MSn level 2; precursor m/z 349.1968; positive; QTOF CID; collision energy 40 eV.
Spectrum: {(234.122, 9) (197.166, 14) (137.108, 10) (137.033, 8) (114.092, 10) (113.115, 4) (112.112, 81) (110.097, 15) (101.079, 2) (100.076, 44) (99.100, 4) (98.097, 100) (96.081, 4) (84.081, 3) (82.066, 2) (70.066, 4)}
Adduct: [M+H]+. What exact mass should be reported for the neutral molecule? 348.1885. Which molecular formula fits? C14H23F3N6O. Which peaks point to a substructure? 100.076 = methylene-morpholinium, 84.081 = tetrahydropyridinium (piperidine type). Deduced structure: FC(F)(F)Cn1nnnc1CN1CCCCC1CN1CCOCC1.
